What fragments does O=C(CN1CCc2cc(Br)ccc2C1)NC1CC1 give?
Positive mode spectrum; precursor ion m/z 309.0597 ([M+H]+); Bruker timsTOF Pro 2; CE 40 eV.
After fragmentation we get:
m/z (Th) | INTENSITY | Annotation
115.0547 | 0.03 | C9H7+
116.0626 | 0.23 | C9H8+
118.0783 | 0.28 | C9H10+
130.0659 | 0.04 | C9H8N+
144.0815 | 0.21 | C10H10N+
145.0889 | 0.20 | C10H11N+
182.9811 | 0.03 | C8H8Br+
196.9951 | 0.03 | C9H10Br+
224.0077 | 1.00 | C10H11BrN+
CCS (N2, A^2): 167.1
